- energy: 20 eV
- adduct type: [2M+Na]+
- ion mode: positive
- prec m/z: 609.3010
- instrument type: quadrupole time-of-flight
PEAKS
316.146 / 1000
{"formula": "C15H23N3OS", "precursor_ion": "C30H46N6NaO2S2+", "fragments": "316.146 C15H23N3NaOS+"}
